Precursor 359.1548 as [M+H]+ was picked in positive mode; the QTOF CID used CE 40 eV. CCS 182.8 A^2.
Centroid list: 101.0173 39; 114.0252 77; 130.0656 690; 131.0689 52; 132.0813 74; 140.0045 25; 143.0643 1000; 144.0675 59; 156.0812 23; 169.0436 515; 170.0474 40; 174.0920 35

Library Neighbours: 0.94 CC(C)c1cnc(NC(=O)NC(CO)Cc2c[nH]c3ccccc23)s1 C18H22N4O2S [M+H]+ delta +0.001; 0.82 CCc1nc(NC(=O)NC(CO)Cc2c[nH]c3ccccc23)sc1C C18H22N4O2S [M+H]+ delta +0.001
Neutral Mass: 358.1463
Formula: C18H22N4O2S
Fragments: 169.0436 C7H9N2OS+, 143.0643 C6H11N2S+, 130.0656 C9H8N+
Name: 1-[1-hydroxy-3-(1H-indol-3-yl)propan-2-yl]-3-(5-propyl-1,3-thiazol-2-yl)urea
Smiles: CCCc1cnc(NC(=O)NC(CO)Cc2c[nH]c3ccccc23)s1
